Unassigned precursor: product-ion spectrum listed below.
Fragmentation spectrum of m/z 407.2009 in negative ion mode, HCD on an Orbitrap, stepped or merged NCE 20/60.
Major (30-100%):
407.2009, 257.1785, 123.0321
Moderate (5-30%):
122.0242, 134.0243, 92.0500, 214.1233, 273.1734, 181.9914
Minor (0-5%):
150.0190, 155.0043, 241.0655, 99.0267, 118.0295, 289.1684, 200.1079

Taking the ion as [M-H]-, the neutral mass is 407.2009 + 1.0073 = 408.2082 Da.
Candidates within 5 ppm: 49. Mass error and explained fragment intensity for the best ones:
C21H32N2O4S -0.3 ppm, 98%
C19H26F2N6O2 -0.9 ppm, 89%
C14H27ClF2N10 +1.2 ppm, 89%
C15H33N6O3PS +2.3 ppm, 95%
C14H29FN8O3S +3.5 ppm, 95%
The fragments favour C21H32N2O4S (-0.3 ppm; RDBE 7).
Fragments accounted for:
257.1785 C17H23NO-, loss of C4H8NO3S
241.0655 C10H13N2O3S-, loss of C11H18O
214.1233 C14H16NO-, loss of C7H15NO3S
181.9914 C7H4NO3S-, loss of C14H27NO
155.0043 C6H5NO2S-, loss of C15H26NO2
99.0267 C5H7S-, loss of C16H24N2O4
92.0500 C6H6N-, loss of C15H25NO4S
Confirmed: C1CN(S(=O)(=O)c2ccc(NC(=O)C3CCC(CCCC)CC3)cc2)CCO1 (C21H32N2O4S).
